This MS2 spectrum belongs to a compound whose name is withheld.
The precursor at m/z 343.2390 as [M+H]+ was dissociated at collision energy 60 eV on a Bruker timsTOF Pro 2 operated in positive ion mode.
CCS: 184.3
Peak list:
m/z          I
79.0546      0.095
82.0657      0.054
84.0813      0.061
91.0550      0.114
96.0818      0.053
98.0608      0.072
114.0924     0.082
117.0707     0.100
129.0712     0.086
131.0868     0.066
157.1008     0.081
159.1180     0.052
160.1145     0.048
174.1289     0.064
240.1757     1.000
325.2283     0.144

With [M+H]+ as the ion type, we get M = 343.2390 - 1.0073 = 342.2317.
With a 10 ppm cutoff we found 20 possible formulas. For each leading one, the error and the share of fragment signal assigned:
C21H30N2O2 +2.9 ppm, 100%
C14H27FN8O +7.4 ppm, 92%
C16H28F2N6 -7.7 ppm, 82%
Selected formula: C21H30N2O2 (error +2.9 ppm, RDBE 8).
Reading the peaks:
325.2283 C21H29N2O+, loss of water (H2O)
240.1757 C17H22N+, loss of C4H9NO2
129.0712 C10H9+, loss of C11H22N2O2
117.0707 C9H9+, loss of C12H22N2O2
114.0924 C6H12NO+, loss of C15H19NO
91.0550 C7H7+, loss of C14H24N2O2
79.0546 C6H7+, loss of C15H24N2O2
Bond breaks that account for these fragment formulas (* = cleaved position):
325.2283 *C1(CN2CCCC(N3CCCC3=O)C2)C2C3CC4C5CC(C42)C1C53
240.1757 *C1CCCN(CC2(*)C3C4CC5C6CC(C53)C2C64)C1
129.0712 *C1C2CC3C4CC(C(*)C24)C13
We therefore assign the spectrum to O=C1CCCN1C1CCCN(CC2(O)C3C4CC5C6CC(C53)C2C64)C1, a compound of formula C21H30N2O2.
